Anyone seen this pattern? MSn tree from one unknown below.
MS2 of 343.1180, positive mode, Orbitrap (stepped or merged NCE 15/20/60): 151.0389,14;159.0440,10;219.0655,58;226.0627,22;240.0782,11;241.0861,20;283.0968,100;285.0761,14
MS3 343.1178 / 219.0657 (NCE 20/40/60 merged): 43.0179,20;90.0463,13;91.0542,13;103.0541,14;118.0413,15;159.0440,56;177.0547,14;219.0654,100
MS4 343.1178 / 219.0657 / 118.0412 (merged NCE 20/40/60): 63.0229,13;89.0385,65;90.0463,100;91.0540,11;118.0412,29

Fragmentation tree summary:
C19H19O6+, minus C7H8O2 gives C12H11O4+, minus C4H5O3 gives C8H6O+
Question: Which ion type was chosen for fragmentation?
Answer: [M+H-H2O]+
Question: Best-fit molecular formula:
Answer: C19H20O7
Question: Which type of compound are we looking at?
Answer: Organoheterocyclic compounds > Benzofurans
Question: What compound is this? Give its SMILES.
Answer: COC(=O)C1C(CC(C)=O)C=CC(O)C12Oc1cc(C)cc(O)c1C2=O
